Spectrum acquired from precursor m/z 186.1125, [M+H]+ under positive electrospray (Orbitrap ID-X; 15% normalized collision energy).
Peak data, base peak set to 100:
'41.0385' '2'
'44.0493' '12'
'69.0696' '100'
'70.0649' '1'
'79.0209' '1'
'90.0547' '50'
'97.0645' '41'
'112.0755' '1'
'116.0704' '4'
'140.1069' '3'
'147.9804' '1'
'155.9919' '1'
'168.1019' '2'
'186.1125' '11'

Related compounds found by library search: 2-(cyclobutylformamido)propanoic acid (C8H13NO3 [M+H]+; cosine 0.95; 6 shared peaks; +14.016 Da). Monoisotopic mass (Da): 185.1052. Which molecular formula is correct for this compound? C9H15NO3. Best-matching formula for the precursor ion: C9H16NO3+. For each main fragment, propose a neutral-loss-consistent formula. 116.0704 C5H10NO2+, 97.0645 C6H9O+, 90.0547 C3H8NO2+, 69.0696 C5H9+, 44.0493 C2H6N+. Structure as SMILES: CC(NC(=O)C1CCCC1)C(=O)O.
